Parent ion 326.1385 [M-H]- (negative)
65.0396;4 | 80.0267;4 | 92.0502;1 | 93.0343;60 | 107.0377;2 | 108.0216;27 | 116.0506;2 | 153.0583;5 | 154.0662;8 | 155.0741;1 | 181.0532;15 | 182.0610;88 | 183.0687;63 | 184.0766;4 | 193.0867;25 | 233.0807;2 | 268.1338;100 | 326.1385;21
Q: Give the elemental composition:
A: C19H21NO4
Q: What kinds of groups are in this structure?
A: amide; benzene ring
Q: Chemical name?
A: 2-phenoxy-N-[3-(tetrahydro-2-furanylmethoxy)phenyl]acetamide
Q: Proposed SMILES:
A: O=C(COc1ccccc1)Nc1cccc(OCC2CCCO2)c1
Q: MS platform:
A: Orbitrap ID-X, MSn scans merged into one pseudo-MS2
Q: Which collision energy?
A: stepped or merged NCE 20/30/40/60
